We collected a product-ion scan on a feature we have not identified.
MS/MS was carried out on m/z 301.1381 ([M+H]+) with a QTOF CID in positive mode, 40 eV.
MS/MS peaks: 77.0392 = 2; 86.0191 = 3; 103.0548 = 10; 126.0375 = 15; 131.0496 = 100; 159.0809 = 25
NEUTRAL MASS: 300.1296
FORMULA: C17H20N2OS
SMILES: Cc1nc(CNC(=O)c2ccc(C3CCC3)cc2)sc1C
